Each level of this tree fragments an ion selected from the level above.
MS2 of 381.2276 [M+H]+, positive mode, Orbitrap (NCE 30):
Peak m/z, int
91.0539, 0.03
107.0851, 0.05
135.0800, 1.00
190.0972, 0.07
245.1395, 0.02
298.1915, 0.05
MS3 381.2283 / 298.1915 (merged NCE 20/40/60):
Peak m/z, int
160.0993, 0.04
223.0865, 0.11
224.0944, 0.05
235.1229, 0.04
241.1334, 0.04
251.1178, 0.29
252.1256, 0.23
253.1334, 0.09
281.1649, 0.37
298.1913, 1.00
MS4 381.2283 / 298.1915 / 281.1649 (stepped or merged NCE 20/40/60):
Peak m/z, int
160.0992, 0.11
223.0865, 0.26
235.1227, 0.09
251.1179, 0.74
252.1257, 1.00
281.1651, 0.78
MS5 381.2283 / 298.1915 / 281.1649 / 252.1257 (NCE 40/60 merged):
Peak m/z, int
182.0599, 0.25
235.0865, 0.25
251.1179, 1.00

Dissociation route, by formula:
C22H29N4O2+, minus C4H5NO gives C18H24N3O+, minus H3N gives C18H21N2O+, minus C2H5 gives C16H16N2O+
1. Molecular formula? C22H28N4O2
2. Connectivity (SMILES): CCOc1ccccc1CNC1CCN(c2ccc(C(=O)NC3CC3)cn2)C1
3. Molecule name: N-CYCLOPROPYL-6-(3-{[(2-ETHOXYPHENYL)METHYL]AMINO}PYRROLIDIN-1-YL)PYRIDINE-3-CARBOXAMIDE
